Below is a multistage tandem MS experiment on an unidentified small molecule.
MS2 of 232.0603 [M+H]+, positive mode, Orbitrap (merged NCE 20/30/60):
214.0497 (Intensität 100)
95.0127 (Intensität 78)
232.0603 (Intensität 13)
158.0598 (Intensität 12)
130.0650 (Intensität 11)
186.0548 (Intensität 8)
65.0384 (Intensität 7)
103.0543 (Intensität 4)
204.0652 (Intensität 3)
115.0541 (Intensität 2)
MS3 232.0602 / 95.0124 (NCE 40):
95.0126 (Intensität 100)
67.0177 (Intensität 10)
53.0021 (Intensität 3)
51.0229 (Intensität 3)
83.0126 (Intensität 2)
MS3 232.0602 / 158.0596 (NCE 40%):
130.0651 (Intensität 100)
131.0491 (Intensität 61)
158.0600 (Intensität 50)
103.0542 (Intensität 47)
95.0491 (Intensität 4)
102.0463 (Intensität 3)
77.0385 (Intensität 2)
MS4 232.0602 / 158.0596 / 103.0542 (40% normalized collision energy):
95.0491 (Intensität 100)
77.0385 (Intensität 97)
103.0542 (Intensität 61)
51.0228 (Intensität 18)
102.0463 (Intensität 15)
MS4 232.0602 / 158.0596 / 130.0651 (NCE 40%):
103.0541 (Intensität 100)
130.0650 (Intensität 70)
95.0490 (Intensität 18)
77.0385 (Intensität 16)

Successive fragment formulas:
C12H10NO4+, minus C7H7NO2 gives C5H3O2+
C12H10NO4+, minus C2H2O3 gives C10H8NO+, minus C2HNO gives C8H7+
C12H10NO4+, minus C2H2O3 gives C10H8NO+, minus CO gives C9H8N+
Q: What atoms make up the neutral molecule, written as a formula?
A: C12H9NO4
Q: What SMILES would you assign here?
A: O=C(O)c1cccc(NC(=O)c2ccco2)c1
Q: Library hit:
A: 3-(furan-2-amido)benzoic acid
